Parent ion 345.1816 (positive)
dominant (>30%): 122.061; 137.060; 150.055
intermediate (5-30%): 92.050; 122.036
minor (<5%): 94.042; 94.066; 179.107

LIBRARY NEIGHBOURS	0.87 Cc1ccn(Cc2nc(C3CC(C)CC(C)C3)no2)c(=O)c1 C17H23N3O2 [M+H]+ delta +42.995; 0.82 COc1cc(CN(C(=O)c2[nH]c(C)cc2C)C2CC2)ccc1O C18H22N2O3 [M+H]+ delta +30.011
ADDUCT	[M+H]+
FORMULA	C19H24N2O4
FRAGMENTS	150.055 C8H8NO2+; 137.060 C8H9O2+; 122.061 C7H8NO+; 122.036 C7H6O2+; 94.066 C6H8N+; 94.042 C6H6O+; 92.050 C6H6N+
SMILES	CCCOc1ccc(CNC(=O)Cn2cccc(C)c2=O)cc1OC
INSTRUMENT	Bruker timsTOF Pro 2
COLLISION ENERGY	40 eV
CCS	255.8
